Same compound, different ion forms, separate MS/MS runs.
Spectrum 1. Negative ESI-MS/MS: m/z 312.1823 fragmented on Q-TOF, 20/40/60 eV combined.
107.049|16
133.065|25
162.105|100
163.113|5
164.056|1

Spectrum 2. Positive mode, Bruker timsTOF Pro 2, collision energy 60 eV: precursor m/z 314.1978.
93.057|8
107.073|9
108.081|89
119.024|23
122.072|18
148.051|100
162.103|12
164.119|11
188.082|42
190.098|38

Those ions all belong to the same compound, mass 313.1896 from 312.1823 as [M-H]-; 313.1905 from 314.1978 as [M+H]+.
Q: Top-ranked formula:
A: C17H23N5O
Q: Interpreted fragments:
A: from the [M-H]- precursor, 162.105 C9H12N3-
Q: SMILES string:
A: Cc1ccc(CNC(=O)Nc2ccc(N3CCCC3)nc2)n1C
